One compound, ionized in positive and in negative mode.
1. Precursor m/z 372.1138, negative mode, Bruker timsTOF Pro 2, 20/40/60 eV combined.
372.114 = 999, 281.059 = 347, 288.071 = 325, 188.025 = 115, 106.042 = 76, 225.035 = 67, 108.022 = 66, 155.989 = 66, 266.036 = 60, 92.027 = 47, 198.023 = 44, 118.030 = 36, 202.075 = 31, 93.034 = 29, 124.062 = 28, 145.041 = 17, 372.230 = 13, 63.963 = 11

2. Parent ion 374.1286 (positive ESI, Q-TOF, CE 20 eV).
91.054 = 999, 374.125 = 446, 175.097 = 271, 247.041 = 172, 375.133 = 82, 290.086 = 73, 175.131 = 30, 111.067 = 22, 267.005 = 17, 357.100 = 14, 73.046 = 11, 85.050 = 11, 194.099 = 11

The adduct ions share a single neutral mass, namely 373.1211 from 372.1138 as [M-H]-; 373.1213 from 374.1286 as [M+H]+.
{"formula": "C17H19N5O3S", "fragments": "from the [M-H]- precursor, 288.071 C15H14NO3S-; 281.059 C10H11N5O3S-; 198.023 C8H8NO3S-; 188.025 C4H6N5O2S-", "smiles": "CC(NS(=O)(=O)c1ccc(OCc2ccccc2)cc1)c1nnnn1C", "name": "4-(benzyloxy)-N-[1-(1-methyl-1H-1,2,3,4-tetrazol-5-yl)ethyl]benzene-1-sulfonamide"}
